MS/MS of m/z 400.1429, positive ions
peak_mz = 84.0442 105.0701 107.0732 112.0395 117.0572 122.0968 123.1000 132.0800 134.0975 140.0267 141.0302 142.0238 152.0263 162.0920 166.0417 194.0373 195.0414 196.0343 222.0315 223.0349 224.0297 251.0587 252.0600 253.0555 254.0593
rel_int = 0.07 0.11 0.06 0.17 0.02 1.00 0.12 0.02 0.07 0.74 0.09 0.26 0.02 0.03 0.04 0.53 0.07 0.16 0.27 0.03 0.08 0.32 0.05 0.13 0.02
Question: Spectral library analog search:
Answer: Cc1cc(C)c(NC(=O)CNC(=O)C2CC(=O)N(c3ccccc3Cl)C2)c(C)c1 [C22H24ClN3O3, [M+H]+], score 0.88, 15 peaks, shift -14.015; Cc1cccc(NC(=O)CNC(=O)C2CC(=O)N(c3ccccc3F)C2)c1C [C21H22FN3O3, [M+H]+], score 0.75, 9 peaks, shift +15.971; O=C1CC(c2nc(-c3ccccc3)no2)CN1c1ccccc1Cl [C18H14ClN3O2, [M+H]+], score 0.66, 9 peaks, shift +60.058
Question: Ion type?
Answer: [M+H]+
Question: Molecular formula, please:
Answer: C21H22ClN3O3
Question: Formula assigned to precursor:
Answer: C21H23ClN3O3+
Question: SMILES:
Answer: Cc1cccc(C)c1NC(=O)CNC(=O)C1CC(=O)N(c2ccc(Cl)cc2)C1
Question: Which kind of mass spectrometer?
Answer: Bruker timsTOF Pro 2
Question: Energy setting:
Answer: 40 eV
Question: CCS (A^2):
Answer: 191.7
